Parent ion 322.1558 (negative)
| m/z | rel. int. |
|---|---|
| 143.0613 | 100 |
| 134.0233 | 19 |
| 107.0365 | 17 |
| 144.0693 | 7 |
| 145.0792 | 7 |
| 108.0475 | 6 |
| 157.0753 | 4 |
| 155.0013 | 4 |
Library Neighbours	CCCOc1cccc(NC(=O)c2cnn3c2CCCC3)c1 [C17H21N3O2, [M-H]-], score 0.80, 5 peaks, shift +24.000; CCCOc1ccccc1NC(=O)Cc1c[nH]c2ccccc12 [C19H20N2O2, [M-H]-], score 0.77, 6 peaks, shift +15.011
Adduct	[M-H]-
Candidate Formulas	C19H21N3O2 (-0.9 ppm), C10H23FN7O2P (-1.3 ppm), C15H17N9 (+7.4 ppm), C11H22FN5O5 (+8.0 ppm); 27 CHNOPSFCl formulas within 10 ppm
Formula	C19H21N3O2
Fragments	157.0753 C10H9N2-, 144.0693 C9H8N2-, 143.0613 C9H7N2-, 134.0233 C7H4NO2-, 107.0365 C6H5NO-
Smiles	CCOc1ccccc1NC(=O)Cn1c(CC)nc2ccccc21
Instrument	Bruker timsTOF Pro 2
Collision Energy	60 eV
Ccs	177.6
